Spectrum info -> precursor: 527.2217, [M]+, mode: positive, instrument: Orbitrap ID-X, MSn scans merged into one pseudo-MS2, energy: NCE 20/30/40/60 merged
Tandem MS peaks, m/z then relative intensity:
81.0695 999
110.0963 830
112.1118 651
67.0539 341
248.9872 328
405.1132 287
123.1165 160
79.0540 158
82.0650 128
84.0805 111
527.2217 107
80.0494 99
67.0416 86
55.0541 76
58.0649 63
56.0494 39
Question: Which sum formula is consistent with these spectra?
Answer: C30H37Cl2N2O2+
Question: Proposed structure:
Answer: CC[N+]1(CC2=CCCCCCC2)CCC(NC(=O)C2c3cc(Cl)ccc3Oc3ccc(Cl)cc32)CC1
